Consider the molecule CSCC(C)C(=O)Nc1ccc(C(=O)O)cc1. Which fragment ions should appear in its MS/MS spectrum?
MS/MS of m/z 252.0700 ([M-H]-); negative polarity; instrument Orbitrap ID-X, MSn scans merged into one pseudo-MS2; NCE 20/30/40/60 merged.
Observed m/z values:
41.9984:382[CNO-] 46.9958:1000[CH3S-] 55.0188:621[C3H3O-] 92.0506:332[C6H6N-] 118.0300:117[C7H4NO-] 158.0612:21[C10H8NO-] 160.0767:865[C10H10NO-] 204.0659:594[C11H10NO3-] 208.0797:328[C11H14NOS-] 252.0693:717[C12H14NO3S-]
